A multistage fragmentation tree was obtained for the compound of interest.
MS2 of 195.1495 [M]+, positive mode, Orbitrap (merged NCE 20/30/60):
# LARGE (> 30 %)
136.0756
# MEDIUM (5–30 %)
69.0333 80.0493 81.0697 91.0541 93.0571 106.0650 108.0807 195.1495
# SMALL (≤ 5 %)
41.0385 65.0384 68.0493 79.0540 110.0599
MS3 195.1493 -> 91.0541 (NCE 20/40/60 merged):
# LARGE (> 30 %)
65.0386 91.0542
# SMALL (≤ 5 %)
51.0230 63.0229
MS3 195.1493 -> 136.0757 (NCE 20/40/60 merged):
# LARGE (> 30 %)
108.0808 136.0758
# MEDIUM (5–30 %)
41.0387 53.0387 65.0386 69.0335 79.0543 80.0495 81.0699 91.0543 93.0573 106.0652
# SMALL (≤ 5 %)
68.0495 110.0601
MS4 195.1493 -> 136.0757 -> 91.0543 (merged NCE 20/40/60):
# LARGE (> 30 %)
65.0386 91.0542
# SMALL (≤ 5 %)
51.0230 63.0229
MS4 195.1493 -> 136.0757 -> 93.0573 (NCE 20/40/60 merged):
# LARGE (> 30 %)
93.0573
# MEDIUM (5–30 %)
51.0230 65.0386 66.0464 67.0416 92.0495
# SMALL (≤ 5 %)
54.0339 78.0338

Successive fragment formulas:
C11H19N2O+ -(C4H12N2O)-> C7H7+
C11H19N2O+ -(C3H9N)-> C8H10NO+ -(CH3NO)-> C7H7+
C11H19N2O+ -(C3H9N)-> C8H10NO+ -(C2H3O)-> C6H7N+
From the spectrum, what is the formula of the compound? C11H19N2O+
Annotation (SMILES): C[N+](C)(C)CC#CCN1CCCC1=O
What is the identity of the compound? Oxotremorine M
